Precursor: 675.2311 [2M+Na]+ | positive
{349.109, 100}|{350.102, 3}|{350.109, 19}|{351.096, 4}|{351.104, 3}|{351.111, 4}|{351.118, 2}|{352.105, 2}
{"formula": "C17H18N4OS", "precursor_ion": "C34H36N8NaO2S2+", "instrument": "Bruker timsTOF Pro 2", "collision_energy": "40 eV", "ccs": "265.9"}
